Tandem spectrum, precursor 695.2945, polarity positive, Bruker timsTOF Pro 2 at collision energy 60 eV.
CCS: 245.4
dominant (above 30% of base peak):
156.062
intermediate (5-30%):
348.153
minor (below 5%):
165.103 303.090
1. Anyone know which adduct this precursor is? [2M+H]+
2. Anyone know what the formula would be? C18H19F2N3O2
3. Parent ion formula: C36H39F4N6O4+
4. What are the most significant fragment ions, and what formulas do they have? 165.103 C9H13N2O+, 156.062 C8H8F2N+
5. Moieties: amide, aniline nitrogen, benzene ring, aryl fluoride
6. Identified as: 4-{2-[(3,4-difluorophenyl)(methyl)amino]acetamido}-N,N-dimethylbenzamide
7. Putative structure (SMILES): CN(C)C(=O)c1ccc(NC(=O)CN(C)c2ccc(F)c(F)c2)cc1
